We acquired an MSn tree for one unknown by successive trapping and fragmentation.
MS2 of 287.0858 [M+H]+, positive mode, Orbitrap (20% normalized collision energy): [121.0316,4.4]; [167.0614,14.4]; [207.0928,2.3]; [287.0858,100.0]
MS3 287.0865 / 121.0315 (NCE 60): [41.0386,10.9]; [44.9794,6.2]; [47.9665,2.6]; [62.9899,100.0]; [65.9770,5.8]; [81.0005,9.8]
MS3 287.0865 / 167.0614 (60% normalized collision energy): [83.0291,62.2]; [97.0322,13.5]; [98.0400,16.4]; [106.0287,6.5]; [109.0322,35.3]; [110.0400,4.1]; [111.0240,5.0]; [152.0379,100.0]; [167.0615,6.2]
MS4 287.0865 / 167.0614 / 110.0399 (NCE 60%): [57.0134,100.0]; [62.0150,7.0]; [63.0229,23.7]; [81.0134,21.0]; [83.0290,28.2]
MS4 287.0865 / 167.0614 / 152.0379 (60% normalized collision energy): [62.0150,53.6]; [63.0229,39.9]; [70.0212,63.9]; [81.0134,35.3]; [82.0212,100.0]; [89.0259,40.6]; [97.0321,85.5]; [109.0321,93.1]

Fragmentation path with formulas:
C12H16FN2O3S+, minus C8H7FN2O gives C4H9O2S+
C12H16FN2O3S+, minus C4H8O2S gives C8H8FN2O+, minus C2H3NO gives C6H5FN+
C12H16FN2O3S+, minus C4H8O2S gives C8H8FN2O+, minus CH3 gives C7H5FN2O+
FORMULA: C12H15FN2O3S
SMILES: CC(CS(C)(=O)=O)N(C)c1nc2c(F)cccc2o1
